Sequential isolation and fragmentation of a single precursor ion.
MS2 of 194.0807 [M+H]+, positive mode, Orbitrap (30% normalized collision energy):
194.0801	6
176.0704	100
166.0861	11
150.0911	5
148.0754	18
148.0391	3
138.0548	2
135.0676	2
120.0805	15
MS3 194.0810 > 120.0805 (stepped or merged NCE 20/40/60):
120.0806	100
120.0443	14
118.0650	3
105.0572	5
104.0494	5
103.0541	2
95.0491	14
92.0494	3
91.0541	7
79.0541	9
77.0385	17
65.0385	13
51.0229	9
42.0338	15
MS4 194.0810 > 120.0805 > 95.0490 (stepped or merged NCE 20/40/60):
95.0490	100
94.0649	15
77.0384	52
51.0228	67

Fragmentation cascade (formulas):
C10H12NO3+ -(C2H2O3)-> C8H10N+
From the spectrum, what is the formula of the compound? C10H11NO3
Write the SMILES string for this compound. CN1CCOc2c(C(=O)O)cccc21
